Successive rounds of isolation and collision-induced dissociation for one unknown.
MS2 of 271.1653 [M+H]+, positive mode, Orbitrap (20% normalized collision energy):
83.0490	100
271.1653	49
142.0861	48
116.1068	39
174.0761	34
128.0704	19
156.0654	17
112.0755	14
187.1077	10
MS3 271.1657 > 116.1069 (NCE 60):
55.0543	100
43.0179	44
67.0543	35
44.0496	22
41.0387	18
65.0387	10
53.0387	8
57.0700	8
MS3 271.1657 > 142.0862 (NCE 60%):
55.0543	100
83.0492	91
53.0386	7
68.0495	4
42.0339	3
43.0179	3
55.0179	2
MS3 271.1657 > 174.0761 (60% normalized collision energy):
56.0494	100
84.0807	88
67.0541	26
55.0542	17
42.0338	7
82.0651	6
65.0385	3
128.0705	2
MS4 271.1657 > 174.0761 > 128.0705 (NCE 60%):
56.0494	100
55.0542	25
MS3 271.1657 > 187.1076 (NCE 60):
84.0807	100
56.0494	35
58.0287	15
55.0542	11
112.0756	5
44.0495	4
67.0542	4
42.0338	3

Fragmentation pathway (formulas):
C13H23N2O4+ -(C7H9NO3)-> C6H14NO+
C13H23N2O4+ -(C6H11NO2)-> C7H12NO2+
C13H23N2O4+ -(C5H8O)-> C8H15N2O3+
Which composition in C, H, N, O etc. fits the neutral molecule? C13H22N2O4. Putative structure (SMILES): CN(C(=O)N1CCCC(C(=O)O)C1)C1CCOCC1.
